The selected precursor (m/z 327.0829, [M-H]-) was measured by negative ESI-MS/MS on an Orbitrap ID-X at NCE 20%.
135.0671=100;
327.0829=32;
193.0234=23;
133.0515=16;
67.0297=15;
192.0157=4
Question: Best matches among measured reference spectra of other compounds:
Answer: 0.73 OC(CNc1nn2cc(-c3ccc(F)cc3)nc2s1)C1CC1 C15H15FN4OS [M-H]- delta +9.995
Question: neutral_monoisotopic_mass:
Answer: 328.0906
Question: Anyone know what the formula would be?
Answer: C15H13FN6S
Question: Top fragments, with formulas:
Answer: 67.0297 C3H3N2-
Question: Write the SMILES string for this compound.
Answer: Fc1ccc(-c2cn3nc(NCCn4ccnc4)sc3n2)cc1
